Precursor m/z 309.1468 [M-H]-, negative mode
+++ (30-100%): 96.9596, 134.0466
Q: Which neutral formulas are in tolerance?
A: C8H19F5N6O (+0.1 ppm), C16H18N6O (-0.4 ppm), C16H26N2S2 (+1.1 ppm), C11H18F4N6 (+3.8 ppm), C15H22N2O5 (+3.9 ppm); 18 CHNOPSFCl formulas within 5 ppm
Q: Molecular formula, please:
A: C16H18N6O
Q: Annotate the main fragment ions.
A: 134.0466 C5H4N5-
Q: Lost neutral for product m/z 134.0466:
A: C11H13NO
Q: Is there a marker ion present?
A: 134.0466 = deprotonated adenine
Q: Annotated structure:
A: CC(NC(=O)CCn1cnc2c(N)ncnc21)c1ccccc1
Q: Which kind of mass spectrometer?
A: Orbitrap ID-X
Q: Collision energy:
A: 60% (normalized)
